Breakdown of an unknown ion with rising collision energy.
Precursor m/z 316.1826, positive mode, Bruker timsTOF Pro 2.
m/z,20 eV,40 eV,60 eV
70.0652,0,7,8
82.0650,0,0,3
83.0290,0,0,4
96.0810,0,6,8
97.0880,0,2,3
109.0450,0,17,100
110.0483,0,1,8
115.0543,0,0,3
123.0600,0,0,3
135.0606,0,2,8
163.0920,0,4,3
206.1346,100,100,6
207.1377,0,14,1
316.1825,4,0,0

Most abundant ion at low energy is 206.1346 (C13H17FN+); at high energy it is 109.0450 (C7H6F+).
Which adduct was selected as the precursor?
[M+H]+
Neutral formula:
C18H22FN3O
Proposed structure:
Fc1ccc(CC2CCN(Cc3nnc(C4CC4)o3)CC2)cc1
